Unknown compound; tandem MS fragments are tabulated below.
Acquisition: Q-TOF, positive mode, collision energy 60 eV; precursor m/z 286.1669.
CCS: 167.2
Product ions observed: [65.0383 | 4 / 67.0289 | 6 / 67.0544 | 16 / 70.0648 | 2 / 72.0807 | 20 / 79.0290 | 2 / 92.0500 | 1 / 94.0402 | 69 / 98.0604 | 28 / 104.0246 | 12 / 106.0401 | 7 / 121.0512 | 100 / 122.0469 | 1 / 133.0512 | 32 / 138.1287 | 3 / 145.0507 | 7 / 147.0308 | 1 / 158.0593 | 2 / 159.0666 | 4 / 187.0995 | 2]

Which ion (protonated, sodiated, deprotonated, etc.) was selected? [M+H]+
Determine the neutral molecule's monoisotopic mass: 285.1590
Q: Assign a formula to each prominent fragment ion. 133.0512 C6H5N4+; 121.0512 C5H5N4+; 98.0604 C5H8NO+; 94.0402 C4H4N3+; 72.0807 C4H10N+
Determine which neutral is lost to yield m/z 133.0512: C9H15NO
Which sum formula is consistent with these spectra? C15H19N5O
From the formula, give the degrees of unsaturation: 9
SMILES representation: N#Cc1ccnc(NC2CCC(C(=O)N3CCCC3)C2)n1
